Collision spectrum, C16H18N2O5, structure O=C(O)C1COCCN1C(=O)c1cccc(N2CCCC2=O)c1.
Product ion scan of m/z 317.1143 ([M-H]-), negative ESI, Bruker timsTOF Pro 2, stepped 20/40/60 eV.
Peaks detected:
**dominant, over 30%** 160.077 [C10H10NO-], 204.067 [C11H10NO3-]
**intermediate, 5 to 30%** 84.045 [C4H6NO-], 317.114 [C16H17N2O5-]
CCS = 185.5
